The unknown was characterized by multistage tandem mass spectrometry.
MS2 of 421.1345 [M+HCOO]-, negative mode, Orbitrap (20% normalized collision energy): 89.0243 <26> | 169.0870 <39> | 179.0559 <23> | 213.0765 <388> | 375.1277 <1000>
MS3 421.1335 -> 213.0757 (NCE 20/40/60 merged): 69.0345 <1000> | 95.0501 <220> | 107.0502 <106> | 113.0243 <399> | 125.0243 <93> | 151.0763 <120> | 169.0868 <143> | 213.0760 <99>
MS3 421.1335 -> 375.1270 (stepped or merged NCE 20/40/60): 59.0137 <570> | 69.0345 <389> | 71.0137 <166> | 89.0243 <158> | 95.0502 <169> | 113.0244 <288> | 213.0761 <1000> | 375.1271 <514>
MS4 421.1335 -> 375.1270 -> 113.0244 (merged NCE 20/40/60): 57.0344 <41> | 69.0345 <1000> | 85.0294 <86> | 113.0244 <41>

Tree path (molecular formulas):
C17H25O12- -(C7H12O7)-> C10H13O5-
C17H25O12- -(CH2O2)-> C16H23O10- -(C11H18O7)-> C5H5O3-
Q: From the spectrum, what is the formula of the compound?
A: C16H24O10
Q: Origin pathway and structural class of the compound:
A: Terpenoids; Monoterpenoids; Iridoids monoterpenoids
Q: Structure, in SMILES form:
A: CC1C(O)CC2C(C(=O)O)=COC(OC3OC(CO)C(O)C(O)C3O)C21
Q: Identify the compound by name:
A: Loganic acid
